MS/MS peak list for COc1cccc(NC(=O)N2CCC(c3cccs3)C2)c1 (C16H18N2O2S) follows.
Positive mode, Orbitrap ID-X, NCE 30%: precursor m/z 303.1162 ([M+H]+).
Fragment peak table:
Strong (> 30 %) at m/z 154.068.
Medium (5–30 %) at m/z 137.041, 180.047, 303.116.
Weak (≤ 5 %) at m/z 44.049, 62.018, 150.055.
